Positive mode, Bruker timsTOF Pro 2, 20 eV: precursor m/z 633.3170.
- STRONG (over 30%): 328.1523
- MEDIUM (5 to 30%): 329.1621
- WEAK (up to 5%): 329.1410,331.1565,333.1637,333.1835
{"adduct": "[2M+Na]+", "formula": "C17H23NO4", "precursor_ion": "C34H46N2NaO8+", "fragments": "328.1523 C17H23NNaO4+"}
